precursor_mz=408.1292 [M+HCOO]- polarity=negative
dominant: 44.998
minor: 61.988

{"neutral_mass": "363.1307", "candidate_formulas": "C17H16F3N5O (+0.8 ppm), C13H23FN5O2PS (+4.4 ppm), C11H27ClN3O6P (-4.4 ppm), C13H24F3NO5S (-4.8 ppm); 45 CHNOPSFCl formulas within 5 ppm", "formula": "C17H16F3N5O", "smiles": "Cn1cc(C(=O)NCCc2ccn(-c3ccccc3)n2)c(C(F)(F)F)n1", "instrument": "Orbitrap ID-X", "collision_energy": "NCE 20"}
